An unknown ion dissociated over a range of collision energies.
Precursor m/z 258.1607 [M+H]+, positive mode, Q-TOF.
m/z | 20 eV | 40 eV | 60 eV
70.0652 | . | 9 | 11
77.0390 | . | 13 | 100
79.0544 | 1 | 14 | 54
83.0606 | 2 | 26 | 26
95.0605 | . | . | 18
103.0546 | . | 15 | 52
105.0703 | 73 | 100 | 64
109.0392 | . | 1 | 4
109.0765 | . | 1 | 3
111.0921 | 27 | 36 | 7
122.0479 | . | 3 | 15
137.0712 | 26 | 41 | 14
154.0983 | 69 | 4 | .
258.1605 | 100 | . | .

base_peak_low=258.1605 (C15H20N3O+); base_peak_high=77.0390 (C6H5+)
What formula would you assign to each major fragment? 154.0983 C7H12N3O+, 137.0712 C7H9N2O+, 122.0479 C6H6N2O+, 111.0921 C6H11N2+, 105.0703 C8H9+, 103.0546 C8H7+, 95.0605 C5H7N2+, 83.0606 C4H7N2+
Which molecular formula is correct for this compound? C15H19N3O
Annotated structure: c1nn(C)c(CC)c1C(=O)NC(C)c1ccccc1
